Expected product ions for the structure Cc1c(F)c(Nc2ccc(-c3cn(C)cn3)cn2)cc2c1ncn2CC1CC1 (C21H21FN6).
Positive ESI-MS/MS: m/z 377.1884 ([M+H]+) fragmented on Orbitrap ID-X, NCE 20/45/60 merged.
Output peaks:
55.0542(142)
105.0445(95)
119.0603(34)
132.0555(40)
146.0712(164)
158.0711(31)
173.0821(266)
288.1126(64)
301.1196(95)
302.1273(254)
303.1351(480)
307.1101(123)
315.1350(225)
316.1427(82)
321.1256(78)
322.1330(31)
323.1410(211)
335.1414(66)
357.1817(275)
377.1882(999)
